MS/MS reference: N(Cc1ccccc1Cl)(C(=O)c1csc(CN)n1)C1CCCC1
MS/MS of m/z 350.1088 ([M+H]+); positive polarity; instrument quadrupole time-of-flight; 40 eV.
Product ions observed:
**big peaks (> 30 %)** 125.0160 [C7H6Cl+]
**mid-size peaks (5–30 %)** 111.9856 [C4H2NOS+] / 141.0123 [C5H5N2OS+] / 229.0434 [C12H9N2OS+]
**small peaks (≤ 5 %)** 89.0388 [C7H5+] / 98.0065 [C4H4NS+] / 126.0014 [C5H4NOS+] / 222.0144
CCS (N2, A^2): 180.5
